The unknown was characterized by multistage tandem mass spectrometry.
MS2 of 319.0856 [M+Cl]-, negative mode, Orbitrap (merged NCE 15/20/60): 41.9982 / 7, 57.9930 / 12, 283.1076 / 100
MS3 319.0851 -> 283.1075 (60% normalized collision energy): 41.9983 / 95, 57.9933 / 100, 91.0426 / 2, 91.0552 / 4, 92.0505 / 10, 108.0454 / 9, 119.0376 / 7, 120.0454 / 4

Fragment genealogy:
C16H16ClN2O3- -(ClH)-> C16H15N2O3-
{"formula": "C16H16N2O3", "class": "Benzenoids > Benzene and substituted derivatives > Benzoic acids and derivatives", "smiles": "O=C(NO)c1cccc(C(=O)NCCc2ccccc2)c1"}
